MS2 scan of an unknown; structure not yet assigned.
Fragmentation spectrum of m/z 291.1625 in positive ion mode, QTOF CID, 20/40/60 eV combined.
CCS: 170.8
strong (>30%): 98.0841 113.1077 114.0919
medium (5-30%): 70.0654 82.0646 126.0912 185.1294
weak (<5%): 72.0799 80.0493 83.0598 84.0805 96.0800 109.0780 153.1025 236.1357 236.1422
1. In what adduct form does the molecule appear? [M+H]+
2. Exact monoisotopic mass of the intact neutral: 290.1543
3. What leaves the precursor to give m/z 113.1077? C9H7FN2O
4. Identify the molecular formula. C15H19FN4O
5. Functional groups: secondary amine; tertiary amine; benzene ring; piperazine; aryl fluoride
6. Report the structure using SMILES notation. Cc1cc(-c2noc(CN3CCNC(C)C3)n2)ccc1F
